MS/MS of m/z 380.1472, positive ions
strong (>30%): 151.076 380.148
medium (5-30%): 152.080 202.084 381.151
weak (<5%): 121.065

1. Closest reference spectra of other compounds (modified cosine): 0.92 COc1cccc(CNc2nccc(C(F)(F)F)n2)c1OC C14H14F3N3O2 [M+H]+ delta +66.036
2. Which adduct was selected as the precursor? [M+H]+
3. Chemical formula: C20H20F3NO3
4. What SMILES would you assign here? COc1ccc(CC(=O)N2CCCc3cc(C(F)(F)F)ccc32)c(OC)c1
5. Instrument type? Bruker timsTOF Pro 2
6. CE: 20 eV
7. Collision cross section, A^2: 187.7
